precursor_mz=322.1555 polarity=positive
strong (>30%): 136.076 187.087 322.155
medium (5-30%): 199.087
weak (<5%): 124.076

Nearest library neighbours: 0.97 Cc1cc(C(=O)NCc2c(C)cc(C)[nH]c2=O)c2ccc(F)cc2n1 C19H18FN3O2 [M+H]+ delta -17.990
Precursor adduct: [M+H]+
Elemental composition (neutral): C19H19N3O2
Exercise: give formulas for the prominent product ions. 199.087 C12H11N2O+; 187.087 C11H11N2O+; 136.076 C8H10NO+; 124.076 C7H10NO+
Neutral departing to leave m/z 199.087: C7H9NO
Note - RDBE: 12
Give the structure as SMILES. Cc1cc(C(=O)NCc2c(C)cc(C)[nH]c2=O)c2ccccc2n1
Instrument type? Bruker timsTOF Pro 2
Collision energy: 20 eV
Collision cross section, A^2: 181.3
